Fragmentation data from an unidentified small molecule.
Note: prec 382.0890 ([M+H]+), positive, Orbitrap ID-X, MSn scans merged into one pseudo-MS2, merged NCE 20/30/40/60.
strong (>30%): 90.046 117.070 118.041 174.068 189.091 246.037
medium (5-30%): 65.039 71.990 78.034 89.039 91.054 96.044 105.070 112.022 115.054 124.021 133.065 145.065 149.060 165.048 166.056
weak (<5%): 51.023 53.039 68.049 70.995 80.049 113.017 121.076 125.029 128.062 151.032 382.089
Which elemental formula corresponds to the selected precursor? C16H20N3O4S2+
Label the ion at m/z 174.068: C11H10O2+
Which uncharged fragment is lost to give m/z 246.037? C8H8O2
Which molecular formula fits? C16H19N3O4S2
Identify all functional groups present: sulfonamide, benzene ring, pyrrolidine, thiazole
Report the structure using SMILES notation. Cc1nc(N2CCCC2c2ccc3c(c2)OCCO3)sc1S(N)(=O)=O
